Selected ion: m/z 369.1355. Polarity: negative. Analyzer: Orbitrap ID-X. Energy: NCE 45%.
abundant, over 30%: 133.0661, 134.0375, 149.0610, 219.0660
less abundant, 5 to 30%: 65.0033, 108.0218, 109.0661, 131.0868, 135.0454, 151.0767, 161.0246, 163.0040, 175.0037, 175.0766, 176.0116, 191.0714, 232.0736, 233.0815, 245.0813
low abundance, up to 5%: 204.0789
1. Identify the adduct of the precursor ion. [M-H]-
2. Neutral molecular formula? C21H22O6
3. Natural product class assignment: Shikimates and Phenylpropanoids > Flavonoids > Flavanones
4. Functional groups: ketone; phenol; methoxy; benzene ring; prenyl
5. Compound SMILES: COc1cc(C2CC(=O)c3c(cc(O)c(CC=C(C)C)c3O)O2)ccc1O
6. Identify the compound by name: 5,7-dihydroxy-2-(4-hydroxy-3-methoxyphenyl)-6-(3-methylbut-2-enyl)-2,3-dihydrochromen-4-one
7. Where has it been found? Paulownia tomentosa
